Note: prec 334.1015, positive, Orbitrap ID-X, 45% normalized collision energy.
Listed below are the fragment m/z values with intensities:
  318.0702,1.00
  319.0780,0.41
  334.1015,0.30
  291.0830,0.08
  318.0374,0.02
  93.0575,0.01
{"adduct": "[M+H]+", "neutral_mass": "333.0936", "formula": "C19H15N3OS", "fragments": "319.0780 C18H13N3OS+; 318.0702 C18H12N3OS+", "smiles": "COc1ccccc1-c1ccc(C#N)c(SCc2ccncc2)n1"}
